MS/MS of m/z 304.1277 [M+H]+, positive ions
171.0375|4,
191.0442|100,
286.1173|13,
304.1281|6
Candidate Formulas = C8H22N3O7P (+2.9 ppm), C13H16F3N3O2 (+3.2 ppm), C15H23ClFNS (-6.4 ppm); 32 CHNOPSFCl formulas within 10 ppm
Formula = C13H16F3N3O2
Neutral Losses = H2O (water) to 286.1173
Smiles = Cc1nn(CC(F)(F)F)cc1C(=O)N1CC(O)C2(CC2)C1
Name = 5-[3-methyl-1-(2,2,2-trifluoroethyl)-1H-pyrazole-4-carbonyl]-5-azaspiro[2.4]heptan-7-ol
Instrument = Bruker timsTOF Pro 2
Collision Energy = 20/40/60 eV combined
Ccs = 167.0
